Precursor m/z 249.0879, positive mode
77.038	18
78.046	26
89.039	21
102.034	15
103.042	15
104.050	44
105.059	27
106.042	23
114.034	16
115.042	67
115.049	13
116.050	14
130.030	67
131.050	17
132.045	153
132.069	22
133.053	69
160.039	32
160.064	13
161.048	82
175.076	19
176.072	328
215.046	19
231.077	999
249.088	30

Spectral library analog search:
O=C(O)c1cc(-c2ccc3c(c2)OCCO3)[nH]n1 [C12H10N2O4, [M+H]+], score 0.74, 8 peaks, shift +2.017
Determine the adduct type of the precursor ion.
[M+H]+
Which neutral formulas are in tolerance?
C10H17O5P (-3.0 ppm), C12H12N2O4 (+3.7 ppm), C7H13ClN6O2 (+7.1 ppm), C13H13FN2S (+9.2 ppm); 20 CHNOPSFCl formulas within 10 ppm
Provide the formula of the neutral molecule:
C12H12N2O4
What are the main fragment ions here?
231.077 C12H11N2O3+
Neutral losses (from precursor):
H2O (water) to 231.077
Substructure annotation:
carboxylic acid; methoxy; benzene ring; pyrazole
Q: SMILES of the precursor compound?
COc1ccc(-c2cc(C(=O)O)[nH]n2)cc1OC
MS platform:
Bruker timsTOF Pro 2
Energy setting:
stepped 20/40/60 eV
Collision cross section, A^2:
235.7
